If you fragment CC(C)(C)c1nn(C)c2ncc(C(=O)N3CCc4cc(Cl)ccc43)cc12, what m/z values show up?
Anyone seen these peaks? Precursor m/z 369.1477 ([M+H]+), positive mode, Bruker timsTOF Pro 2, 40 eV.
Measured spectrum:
Dominant (above 30% of base peak): 218.1298
Intermediate (5-30%): 173.0955; 203.1062; 216.1140 [C12H14N3O+]; 353.1168 [C19H18ClN4O+]; 354.1247 [C19H19ClN4O+]; 369.1488 [C20H22ClN4O+]
Minor (below 5%): 162.0670 [C8H8N3O+]; 188.1190 [C11H14N3+]; 189.1267; 190.1342 [C11H16N3+]; 339.1018 [C18H16ClN4O+]
